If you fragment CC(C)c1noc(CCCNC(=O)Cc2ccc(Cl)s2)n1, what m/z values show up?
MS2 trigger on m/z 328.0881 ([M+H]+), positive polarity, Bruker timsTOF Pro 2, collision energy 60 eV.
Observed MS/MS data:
69.0342 2 C4H5O+
78.9414 6
86.0609 13 C4H8NO+
87.0002 9
94.9955 4 C5H3S+
96.0031 4 C5H4S+
130.9721 100 C5H4ClS+
Ion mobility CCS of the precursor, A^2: 177.5
